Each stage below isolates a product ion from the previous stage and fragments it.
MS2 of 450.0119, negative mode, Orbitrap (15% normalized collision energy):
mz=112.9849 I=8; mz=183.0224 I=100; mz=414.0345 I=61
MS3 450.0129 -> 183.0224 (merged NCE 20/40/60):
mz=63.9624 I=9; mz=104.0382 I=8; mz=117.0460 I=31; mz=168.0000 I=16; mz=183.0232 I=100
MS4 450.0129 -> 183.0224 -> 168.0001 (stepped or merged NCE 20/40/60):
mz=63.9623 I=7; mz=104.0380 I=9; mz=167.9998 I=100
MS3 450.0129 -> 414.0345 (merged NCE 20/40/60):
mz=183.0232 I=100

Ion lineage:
C16H18Cl2N3O4S2- -(ClH)-> C16H17ClN3O4S2-
ADDUCT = [M+Cl]-
FORMULA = C16H18ClN3O4S2
SMILES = CN1c2ccccc2N(CCNS(=O)(=O)Cc2ccc(Cl)cc2)S1(=O)=O
